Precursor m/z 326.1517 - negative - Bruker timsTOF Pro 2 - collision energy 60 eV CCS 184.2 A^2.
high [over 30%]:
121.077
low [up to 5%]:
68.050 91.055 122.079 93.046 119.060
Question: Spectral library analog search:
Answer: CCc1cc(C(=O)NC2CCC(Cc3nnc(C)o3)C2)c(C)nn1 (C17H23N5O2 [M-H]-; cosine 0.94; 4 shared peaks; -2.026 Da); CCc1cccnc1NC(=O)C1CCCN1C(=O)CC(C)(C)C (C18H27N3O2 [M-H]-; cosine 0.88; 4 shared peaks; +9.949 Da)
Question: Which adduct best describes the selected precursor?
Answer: [M-H]-
Question: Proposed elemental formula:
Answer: C18H21N3O3
Question: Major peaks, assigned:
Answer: 121.077 C7H9N2-
Question: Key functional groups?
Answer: carboxylic acid, amide, benzene ring, imidazole
Question: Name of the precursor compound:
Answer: 2-(1-{5H,6H,7H,8H-imidazo[1,2-a]pyridin-3-yl}-N-(2-phenylethyl)formamido)acetic acid
Question: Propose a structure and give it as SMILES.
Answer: O=C(O)CN(CCc1ccccc1)C(=O)c1cnc2n1CCCC2
